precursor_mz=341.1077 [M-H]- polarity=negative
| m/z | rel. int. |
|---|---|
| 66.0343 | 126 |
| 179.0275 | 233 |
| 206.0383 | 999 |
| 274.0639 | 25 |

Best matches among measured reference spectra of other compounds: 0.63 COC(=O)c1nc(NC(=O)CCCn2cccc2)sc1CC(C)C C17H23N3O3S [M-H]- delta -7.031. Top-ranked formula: C17H18N4O2S. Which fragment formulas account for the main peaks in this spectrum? 66.0343 C4H4N-. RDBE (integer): 11. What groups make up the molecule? amide, benzene ring, thiazole. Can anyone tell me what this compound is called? N-[6-(acetylamino)-1,3-benzothiazol-2-yl]-4-(1H-pyrrol-1-yl)butanamide. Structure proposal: CC(=O)Nc1ccc2nc(NC(=O)CCCn3cccc3)sc2c1. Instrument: Orbitrap ID-X. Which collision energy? 45% (normalized).
